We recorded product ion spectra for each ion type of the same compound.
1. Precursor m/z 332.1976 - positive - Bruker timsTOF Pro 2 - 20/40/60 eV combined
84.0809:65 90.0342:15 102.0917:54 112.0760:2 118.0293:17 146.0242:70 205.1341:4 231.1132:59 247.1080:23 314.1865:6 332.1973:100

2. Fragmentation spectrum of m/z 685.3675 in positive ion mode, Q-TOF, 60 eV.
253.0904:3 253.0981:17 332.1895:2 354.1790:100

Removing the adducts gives 331.1903 from 332.1976 as [M+H]+, 331.1891 from 685.3675 as [2M+Na]+.
Which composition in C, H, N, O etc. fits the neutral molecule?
C18H25N3O3
Annotated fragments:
from the [2M+Na]+ precursor, 354.1790 C18H25N3NaO3+
Q: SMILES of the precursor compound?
N(C(=O)N1CCCC(O)C1)c1cccc(C(=O)N2CCCCC2)c1
